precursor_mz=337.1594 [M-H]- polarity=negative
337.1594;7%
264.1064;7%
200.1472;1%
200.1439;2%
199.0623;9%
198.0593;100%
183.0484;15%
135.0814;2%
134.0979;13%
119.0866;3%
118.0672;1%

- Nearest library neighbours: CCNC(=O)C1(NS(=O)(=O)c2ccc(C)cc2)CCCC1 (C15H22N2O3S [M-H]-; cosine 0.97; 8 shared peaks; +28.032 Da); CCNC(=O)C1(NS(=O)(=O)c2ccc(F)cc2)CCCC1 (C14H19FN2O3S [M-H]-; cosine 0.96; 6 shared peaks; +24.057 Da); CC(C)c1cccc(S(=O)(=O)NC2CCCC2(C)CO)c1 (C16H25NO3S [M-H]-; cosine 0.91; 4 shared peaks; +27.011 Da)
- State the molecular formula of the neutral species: C17H26N2O3S
- Which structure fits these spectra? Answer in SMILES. CCNC(=O)C1(NS(=O)(=O)c2ccc(C(C)C)cc2)CCCC1
- Which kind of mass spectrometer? Bruker timsTOF Pro 2
- Which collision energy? 40 eV
- Collision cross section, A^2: 185.3
